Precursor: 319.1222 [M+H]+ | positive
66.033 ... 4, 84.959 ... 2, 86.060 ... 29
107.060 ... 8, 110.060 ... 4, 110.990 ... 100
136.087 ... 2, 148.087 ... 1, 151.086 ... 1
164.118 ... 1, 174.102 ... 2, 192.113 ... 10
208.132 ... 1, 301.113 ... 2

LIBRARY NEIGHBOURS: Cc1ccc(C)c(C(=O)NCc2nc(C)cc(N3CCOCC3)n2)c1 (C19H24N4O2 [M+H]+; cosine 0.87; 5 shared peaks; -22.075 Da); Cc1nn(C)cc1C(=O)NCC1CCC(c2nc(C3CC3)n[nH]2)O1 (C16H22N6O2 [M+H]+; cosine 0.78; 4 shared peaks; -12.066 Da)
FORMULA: C15H18N4O2S
FRAGMENTS: 192.113 C10H14N3O+, 110.990 C5H3OS+, 107.060 C6H7N2+, 86.060 C4H8NO+, 66.033 C4H4N+
SMILES: Cc1cc(N2CCOCC2)nc(CNC(=O)c2cccs2)n1
INSTRUMENT: Orbitrap ID-X
COLLISION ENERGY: 60% (normalized)
